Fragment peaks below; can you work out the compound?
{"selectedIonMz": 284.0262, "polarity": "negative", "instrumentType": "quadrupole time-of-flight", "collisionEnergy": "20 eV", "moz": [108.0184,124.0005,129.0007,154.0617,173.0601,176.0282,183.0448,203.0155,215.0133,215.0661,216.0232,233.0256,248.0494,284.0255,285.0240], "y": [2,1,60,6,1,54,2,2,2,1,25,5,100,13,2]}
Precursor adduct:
[M-H]-
Best-fit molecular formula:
C11H12ClN3O2S
Does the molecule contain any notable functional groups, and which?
amide, methoxy, thiophene, pyrazole, aryl chloride
Identify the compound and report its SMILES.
COCC(=O)Nc1ccnn1Cc1ccc(Cl)s1
